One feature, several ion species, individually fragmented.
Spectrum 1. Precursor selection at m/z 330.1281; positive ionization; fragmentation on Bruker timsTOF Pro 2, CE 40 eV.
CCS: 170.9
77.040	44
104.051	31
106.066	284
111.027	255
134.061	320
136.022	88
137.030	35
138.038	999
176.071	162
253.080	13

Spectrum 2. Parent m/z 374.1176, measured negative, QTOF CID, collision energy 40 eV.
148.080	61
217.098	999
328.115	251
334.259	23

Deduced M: 329.1208 from 330.1281 as [M+H]+; 329.1194 from 374.1176 as [M+HCOO]-.
- Give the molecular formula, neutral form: C17H19N3O2S
- Base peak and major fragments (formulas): from the [M+HCOO]- precursor, 328.115 C17H18N3O2S-, 217.098 C12H13N2O2-
- Which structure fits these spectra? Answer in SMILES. CC(=O)NCc1ccc(C(=O)NC2CCc3ncsc3C2)cc1
